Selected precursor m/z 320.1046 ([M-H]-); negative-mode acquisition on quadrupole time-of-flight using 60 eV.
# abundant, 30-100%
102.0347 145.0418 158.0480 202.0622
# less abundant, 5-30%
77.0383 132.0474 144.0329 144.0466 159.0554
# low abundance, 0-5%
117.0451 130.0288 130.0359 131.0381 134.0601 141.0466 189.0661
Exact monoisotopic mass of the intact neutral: 321.1113. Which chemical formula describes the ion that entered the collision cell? C18H14N3O3-. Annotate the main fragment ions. 202.0622 C10H8N3O2-, 159.0554 C9H7N2O-, 158.0480 C9H6N2O-, 145.0418 C8H5N2O-, 144.0466 C9H6NO-, 144.0329 C8H4N2O-, 132.0474 C8H6NO-, 102.0347 C7H4N-. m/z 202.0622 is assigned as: C10H8N3O2-. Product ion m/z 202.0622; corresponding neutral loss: C8H6O. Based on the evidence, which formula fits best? C18H15N3O3. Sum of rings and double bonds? 13. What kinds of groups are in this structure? amide, benzene ring. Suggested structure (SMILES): CNC(=O)c1cccc(C(=O)Nc2cc(-c3ccccc3)on2)c1.
